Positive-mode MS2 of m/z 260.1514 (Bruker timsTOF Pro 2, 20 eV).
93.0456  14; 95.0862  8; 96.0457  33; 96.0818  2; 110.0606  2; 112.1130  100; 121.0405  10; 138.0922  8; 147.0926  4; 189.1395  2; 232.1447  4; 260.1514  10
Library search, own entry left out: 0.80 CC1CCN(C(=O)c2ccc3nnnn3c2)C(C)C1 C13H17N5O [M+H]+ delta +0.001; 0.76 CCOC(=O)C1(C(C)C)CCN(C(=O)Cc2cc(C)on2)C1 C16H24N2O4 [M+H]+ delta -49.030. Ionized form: [M+H]+. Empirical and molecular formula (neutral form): C13H17N5O. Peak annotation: 138.0922 C8H12NO+; 112.1130 C7H14N+; 96.0457 C5H6NO+; 95.0862 C7H11+. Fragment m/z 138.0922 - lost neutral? C5H6N4. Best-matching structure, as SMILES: C1(C)CCCC(C)N1C(=O)c1ccc2nnnn2c1.
